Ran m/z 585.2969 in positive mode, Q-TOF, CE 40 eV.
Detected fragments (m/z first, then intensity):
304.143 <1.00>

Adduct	[2M+Na]+
Formula	C14H20FN3O2
